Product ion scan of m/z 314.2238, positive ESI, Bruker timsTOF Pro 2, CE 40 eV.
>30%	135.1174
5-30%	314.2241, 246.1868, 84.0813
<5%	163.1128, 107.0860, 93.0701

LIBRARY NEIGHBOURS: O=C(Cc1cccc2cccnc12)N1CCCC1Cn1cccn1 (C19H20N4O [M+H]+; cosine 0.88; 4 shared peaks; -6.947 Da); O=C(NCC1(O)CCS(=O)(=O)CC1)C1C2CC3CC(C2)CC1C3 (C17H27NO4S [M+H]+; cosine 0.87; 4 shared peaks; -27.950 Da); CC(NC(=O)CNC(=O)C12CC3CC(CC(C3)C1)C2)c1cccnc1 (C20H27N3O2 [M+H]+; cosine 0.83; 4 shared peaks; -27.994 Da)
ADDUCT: [M+H]+
CANDIDATE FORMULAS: C18H32ClNO (-2.3 ppm), C19H27N3O (+3.5 ppm), C13H29F2N3O3 (-3.8 ppm), C9H25F2N9O (+4.8 ppm); 11 CHNOPSFCl formulas within 10 ppm
FORMULA: C19H27N3O
DIAGNOSTIC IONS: 84.0813 = tetrahydropyridinium (piperidine type)
SMILES: O=C(C1C2CC3CC(C2)CC1C3)N1CCC(n2ccnc2)CC1
